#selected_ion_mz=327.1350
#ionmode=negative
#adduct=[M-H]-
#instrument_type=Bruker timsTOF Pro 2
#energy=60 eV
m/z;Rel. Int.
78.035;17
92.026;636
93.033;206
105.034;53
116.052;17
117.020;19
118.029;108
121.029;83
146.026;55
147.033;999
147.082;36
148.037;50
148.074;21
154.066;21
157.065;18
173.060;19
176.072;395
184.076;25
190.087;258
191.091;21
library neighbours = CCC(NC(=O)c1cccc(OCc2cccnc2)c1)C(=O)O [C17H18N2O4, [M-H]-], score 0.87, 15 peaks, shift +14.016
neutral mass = 328.1423
candidate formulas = C18H20N2O4 (-0.1 ppm), C16H22F2N2OS (+0.6 ppm), C10H24N4O6S (+1.9 ppm), C11H17F5N6 (-3.7 ppm), C14H26ClFO5 (-9.2 ppm); 53 CHNOPSFCl formulas within 10 ppm
formula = C18H20N2O4
precursor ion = C18H19N2O4-
fragments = 190.087 C11H12NO2-, 176.072 C10H10NO2-, 147.033 C8H5NO2-, 146.026 C8H4NO2-, 121.029 C7H5O2-, 118.029 C7H4NO-, 105.034 C7H5O-, 92.026 C6H4O-
groups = carboxylic acid; amide; benzene ring; pyridine
smiles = CC(C)C(NC(=O)c1cccc(OCc2cccnc2)c1)C(=O)O
name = (2R)-3-methyl-2-({3-[(pyridin-3-yl)methoxy]phenyl}formamido)butanoic acid
